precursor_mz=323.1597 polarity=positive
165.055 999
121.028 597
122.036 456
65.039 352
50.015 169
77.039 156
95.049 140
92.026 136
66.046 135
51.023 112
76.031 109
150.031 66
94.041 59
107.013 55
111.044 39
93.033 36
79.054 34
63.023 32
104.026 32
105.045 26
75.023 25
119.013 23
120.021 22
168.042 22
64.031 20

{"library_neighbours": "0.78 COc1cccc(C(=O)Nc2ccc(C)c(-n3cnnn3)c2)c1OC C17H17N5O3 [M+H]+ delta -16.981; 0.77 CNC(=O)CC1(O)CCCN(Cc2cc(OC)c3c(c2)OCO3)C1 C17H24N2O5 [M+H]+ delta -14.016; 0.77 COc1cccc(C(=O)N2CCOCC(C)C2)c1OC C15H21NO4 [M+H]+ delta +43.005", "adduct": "[M+H]+", "neutral_mass": "322.1529", "formula": "C16H22N2O5", "fragments": "165.055 C9H9O3+; 122.036 C7H6O2+; 121.028 C7H5O2+", "diagnostic_ions": "77.039 = phenyl", "smiles": "COc1cccc(C(=O)N2CCN(C(C)C(=O)O)CC2)c1OC", "instrument": "Orbitrap ID-X, MSn scans merged into one pseudo-MS2", "collision_energy": "NCE 20/30/40/60 merged"}
